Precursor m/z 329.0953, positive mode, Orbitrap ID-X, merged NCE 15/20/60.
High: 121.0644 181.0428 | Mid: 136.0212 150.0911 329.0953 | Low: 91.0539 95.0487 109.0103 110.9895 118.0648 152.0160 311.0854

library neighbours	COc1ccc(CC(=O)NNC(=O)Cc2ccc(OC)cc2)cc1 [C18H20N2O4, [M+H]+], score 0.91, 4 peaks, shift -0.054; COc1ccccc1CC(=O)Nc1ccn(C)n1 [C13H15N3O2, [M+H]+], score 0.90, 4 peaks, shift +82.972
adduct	[M+H]+
neutral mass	328.0882
candidate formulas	C17H16N2O3S (-0.4 ppm), C9H20N4O5S2 (+1.6 ppm), C17H13F5O (-1.9 ppm), C12H16F4N2O2S (+3.5 ppm); 40 CHNOPSFCl formulas within 5 ppm
formula	C17H16N2O3S
diagnostic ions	121.0644 = methoxybenzyl
smiles	COc1ccc(CC(=O)NCc2cc(-c3cccs3)on2)cc1
